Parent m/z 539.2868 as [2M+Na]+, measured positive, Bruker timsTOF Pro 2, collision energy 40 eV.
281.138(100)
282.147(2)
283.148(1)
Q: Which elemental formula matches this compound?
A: C14H18N4O
Q: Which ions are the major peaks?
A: 281.138 C14H18N4NaO+
